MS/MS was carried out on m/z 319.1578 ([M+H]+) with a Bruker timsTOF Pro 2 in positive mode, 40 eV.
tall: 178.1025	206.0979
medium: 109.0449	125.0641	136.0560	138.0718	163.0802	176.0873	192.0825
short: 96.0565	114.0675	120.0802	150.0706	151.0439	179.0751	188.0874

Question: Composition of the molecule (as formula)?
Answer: C16H19FN4O2
Question: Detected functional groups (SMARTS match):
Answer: lactam, alcohol, benzene ring, aryl fluoride
Question: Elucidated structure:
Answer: Cc1cc(F)ccc1N1CCCC(n2cc(CCO)nn2)C1=O
Question: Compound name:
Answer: 1-(4-fluoro-2-methylphenyl)-3-[4-(2-hydroxyethyl)-1H-1,2,3-triazol-1-yl]piperidin-2-one
